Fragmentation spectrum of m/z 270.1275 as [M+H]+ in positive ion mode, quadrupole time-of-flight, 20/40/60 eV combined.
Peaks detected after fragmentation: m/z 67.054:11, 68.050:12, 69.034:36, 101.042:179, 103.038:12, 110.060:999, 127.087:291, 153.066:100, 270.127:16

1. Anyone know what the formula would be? C12H19N3O2S
2. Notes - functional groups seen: urea; thioether
3. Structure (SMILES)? Cc1nc(CNC(=O)NCC2CCCS2)oc1C
